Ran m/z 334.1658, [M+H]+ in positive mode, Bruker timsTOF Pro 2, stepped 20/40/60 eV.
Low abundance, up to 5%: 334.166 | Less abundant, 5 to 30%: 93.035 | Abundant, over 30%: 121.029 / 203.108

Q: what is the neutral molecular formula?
C18H23NO5
State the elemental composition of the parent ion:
C18H24NO5+
Key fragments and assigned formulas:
203.108 C13H15O2+, 121.029 C7H5O2+, 93.035 C6H5O+
Which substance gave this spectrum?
4-[3-(cyclohexyloxy)benzoyl]morpholine-3-carboxylic acid
Molecular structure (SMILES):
O=C(O)C1COCCN1C(=O)c1cccc(OC2CCCCC2)c1
